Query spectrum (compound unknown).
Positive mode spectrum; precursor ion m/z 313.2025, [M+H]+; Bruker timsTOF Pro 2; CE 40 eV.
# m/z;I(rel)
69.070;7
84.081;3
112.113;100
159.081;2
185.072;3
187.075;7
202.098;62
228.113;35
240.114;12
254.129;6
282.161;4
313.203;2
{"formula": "C18H24N4O", "name": "N-(1,2-dimethylpiperidin-4-yl)-4-(4-methoxyphenyl)pyrimidin-2-amine", "smiles": "COc1ccc(-c2ccnc(NC3CCN(C)C(C)C3)n2)cc1"}
